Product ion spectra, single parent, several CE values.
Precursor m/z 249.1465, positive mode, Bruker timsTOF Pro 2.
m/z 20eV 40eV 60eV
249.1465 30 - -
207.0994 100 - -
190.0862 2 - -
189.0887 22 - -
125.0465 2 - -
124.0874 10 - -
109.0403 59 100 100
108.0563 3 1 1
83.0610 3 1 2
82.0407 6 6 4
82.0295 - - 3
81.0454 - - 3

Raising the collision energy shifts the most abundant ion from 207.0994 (C8H11N6O+) to 109.0403 (C5H5N2O+).
Determine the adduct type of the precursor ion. [M+H]+. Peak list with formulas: 207.0994 C8H11N6O+; 189.0887 C8H9N6+; 124.0874 C6H10N3+; 109.0403 C5H5N2O+. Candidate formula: C11H16N6O. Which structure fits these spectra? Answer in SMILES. CC(C)n1ncnc1CNC(=O)c1ccnn1C.
